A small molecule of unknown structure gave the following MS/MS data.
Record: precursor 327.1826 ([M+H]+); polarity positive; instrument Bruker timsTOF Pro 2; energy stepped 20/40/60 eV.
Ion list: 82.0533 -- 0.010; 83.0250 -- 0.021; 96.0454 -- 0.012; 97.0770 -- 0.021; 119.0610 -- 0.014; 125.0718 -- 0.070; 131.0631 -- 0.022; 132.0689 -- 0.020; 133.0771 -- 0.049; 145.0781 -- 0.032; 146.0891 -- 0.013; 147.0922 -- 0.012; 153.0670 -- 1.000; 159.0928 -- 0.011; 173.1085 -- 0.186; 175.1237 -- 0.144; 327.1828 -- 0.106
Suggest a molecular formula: C18H22N4O2. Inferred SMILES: Cc1noc(CCCC(=O)N2CCN(C3CC3)c3ccccc32)n1.
